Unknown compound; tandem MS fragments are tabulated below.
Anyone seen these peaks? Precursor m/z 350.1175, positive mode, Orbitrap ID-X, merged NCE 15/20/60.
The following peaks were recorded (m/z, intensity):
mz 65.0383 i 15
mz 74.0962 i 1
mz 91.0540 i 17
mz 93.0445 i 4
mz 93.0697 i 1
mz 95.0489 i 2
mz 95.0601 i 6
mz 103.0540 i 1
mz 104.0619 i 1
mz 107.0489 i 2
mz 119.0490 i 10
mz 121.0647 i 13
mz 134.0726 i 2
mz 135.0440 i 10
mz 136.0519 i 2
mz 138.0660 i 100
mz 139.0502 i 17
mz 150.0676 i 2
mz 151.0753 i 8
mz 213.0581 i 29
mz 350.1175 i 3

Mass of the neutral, [M+H]+ basis: 350.1175 - 1.0073 = 349.1102 Da
The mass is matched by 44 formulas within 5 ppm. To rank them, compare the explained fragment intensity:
C15H17FN5O2P -0.5 ppm, 100%
C14H13F2N7O2 +1.0 ppm, 100%
C16H19N3O4S +1.7 ppm, 100%
C11H14F3N7O3 -2.3 ppm, 100%
NOTE: C16H19N3O4S and C14H13F2N7O2 tie on coverage -> reporting C16H19N3O4S (+1.7 ppm, RDBE 9)
So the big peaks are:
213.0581 C10H13O3S+, loss of C6H7N3O
138.0660 C6H8N3O+, loss of C10H12O3S
95.0601 C5H7N2+, loss of C11H13NO4S
93.0445 C5H5N2+, loss of C11H15NO4S
91.0540 C7H7+, loss of C9H13N3O4S; benzyl/tropylium
Formula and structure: C16H19N3O4S; c1(S(C)(=O)=O)ccc(C(C)NC(=O)c2ccc(C)nn2)cc1OC
